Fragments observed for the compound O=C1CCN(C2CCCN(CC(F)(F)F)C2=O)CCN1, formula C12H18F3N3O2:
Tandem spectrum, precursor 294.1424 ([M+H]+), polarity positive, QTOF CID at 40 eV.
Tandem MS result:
>30%: 98.0604 [C5H8NO+], 152.0686 [C6H9F3N+], 209.0899 [C8H12F3N2O+] | 5-30%: 112.0755 [C6H10NO+], 125.1074 [C7H13N2+], 181.0953 [C7H12F3N2+], 193.0947 [C8H12F3N2+], 221.0902 [C9H12F3N2O+], 223.1058 [C9H14F3N2O+], 252.1321 [C10H17F3N3O+] | <5%: 72.0451 [C3H6NO+], 72.0682 [C3H8N2+], 82.0661 [C5H8N+], 96.0813 [C6H10N+], 110.0219 [C3H3F3N+], 150.0532 [C6H7F3N+], 167.1179 [C9H15N2O+], 235.1048 [C10H14F3N2O+], 277.1174 [C12H16F3N2O2+]
Collision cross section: 163.3
